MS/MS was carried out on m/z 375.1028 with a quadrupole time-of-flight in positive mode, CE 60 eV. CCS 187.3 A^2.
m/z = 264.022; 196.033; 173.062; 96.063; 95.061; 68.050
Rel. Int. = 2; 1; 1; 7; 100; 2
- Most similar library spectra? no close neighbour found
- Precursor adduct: [M+H]+
- Uncharged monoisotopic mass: 374.0946
- Which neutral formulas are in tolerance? C9H18F4N2O9 (+1.8 ppm), C18H16ClFN4O2 (+2.5 ppm), C13H23ClO10 (-6.6 ppm); 147 CHNOPSFCl formulas within 10 ppm
- Empirical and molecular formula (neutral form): C18H16ClFN4O2
- Which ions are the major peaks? 95.061 C5H7N2+
- Structure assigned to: 7-chloro-1-cyclopropyl-6-fluoro-N-[(1-methyl-1H-pyrazol-3-yl)methyl]-4-oxo-1,4-dihydroquinoline-3-carboxamide
- Proposed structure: Cn1ccc(CNC(=O)c2cn(C3CC3)c3cc(Cl)c(F)cc3c2=O)n1
